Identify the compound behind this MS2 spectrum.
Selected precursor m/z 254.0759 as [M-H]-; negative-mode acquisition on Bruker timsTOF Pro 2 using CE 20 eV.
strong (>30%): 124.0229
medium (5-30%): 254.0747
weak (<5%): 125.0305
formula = C14H13N3S
smiles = N#Cc1ccc(NCc2cnc(C3CC3)s2)cc1
